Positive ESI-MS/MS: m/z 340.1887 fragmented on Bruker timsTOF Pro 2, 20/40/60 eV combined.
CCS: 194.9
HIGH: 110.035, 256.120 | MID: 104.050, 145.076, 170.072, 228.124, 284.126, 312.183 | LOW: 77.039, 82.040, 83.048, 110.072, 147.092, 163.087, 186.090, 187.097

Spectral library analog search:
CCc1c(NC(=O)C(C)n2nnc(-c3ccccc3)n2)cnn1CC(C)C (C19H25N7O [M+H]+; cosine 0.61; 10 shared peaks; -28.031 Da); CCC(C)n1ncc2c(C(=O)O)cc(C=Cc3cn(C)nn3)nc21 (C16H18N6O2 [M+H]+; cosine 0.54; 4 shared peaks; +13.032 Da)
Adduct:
[M+H]+
Formula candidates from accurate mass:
C17H21N7O (+2.0 ppm), C21H25NO3 (-6.0 ppm), C14H25N7OS (-8.0 ppm); 34 CHNOPSFCl formulas within 10 ppm
What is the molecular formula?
C17H21N7O
Ion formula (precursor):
C17H22N7O+
Which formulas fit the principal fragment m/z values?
284.126 C13H14N7O+; 110.035 C4H4N3O+; 104.050 C7H6N+
Losses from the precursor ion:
C4H8 (butene) to 284.126
Resolved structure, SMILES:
CC(C(=O)Nc1cnn(C(C)(C)C)c1)n1nnc(-c2ccccc2)n1
